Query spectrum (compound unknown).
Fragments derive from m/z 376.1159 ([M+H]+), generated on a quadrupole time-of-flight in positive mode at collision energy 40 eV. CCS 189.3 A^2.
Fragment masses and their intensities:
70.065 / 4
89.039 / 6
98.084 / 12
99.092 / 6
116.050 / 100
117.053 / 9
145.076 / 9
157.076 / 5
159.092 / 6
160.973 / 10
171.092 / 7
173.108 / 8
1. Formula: C18H21N3O2S2
2. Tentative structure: Cc1ccc(S(=O)(=O)N2CCCN(Cc3ccc(C#N)cc3)CC2)s1
